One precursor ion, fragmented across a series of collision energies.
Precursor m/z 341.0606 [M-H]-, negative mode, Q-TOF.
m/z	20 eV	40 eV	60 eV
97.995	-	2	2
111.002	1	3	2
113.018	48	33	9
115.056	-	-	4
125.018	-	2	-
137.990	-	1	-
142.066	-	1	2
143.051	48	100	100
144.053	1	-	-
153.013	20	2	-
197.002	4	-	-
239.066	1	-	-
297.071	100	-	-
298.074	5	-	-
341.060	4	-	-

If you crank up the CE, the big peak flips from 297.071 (C16H13N2O2S-) to 143.051 (C10H7O-).
1. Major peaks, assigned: 297.071 C16H13N2O2S-; 153.013 C6H5N2OS-; 143.051 C10H7O-; 113.018 C4H5N2S-
2. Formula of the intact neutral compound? C17H14N2O4S
3. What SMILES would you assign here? O=C(COc1cccc2ccccc12)NCc1nc(C(=O)O)cs1
